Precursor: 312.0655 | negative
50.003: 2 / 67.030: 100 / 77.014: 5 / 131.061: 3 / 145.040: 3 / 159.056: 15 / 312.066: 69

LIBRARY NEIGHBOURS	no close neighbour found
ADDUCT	[M-H]-
FORMULA	C15H12ClN5O
GROUPS	amide; benzene ring; imidazole; aryl chloride
SMILES	Cc1c(Cl)cccc1NC(=O)c1ccc(-n2ccnc2)nn1
INSTRUMENT	Orbitrap ID-X
COLLISION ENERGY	NCE 20/30/60 merged
